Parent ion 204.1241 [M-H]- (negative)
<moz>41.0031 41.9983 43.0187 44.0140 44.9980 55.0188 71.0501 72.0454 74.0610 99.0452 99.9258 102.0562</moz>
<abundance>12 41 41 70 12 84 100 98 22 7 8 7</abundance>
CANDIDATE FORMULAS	C9H19NO4 (-0.2 ppm)
FORMULA	C9H19NO4
CLASS	Lipids and lipid-like molecules > Fatty Acyls > Fatty amides
SMILES	CC(C)(CO)C(O)C(=O)NCCCO
INSTRUMENT	Orbitrap ID-X
COLLISION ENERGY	60% (normalized)
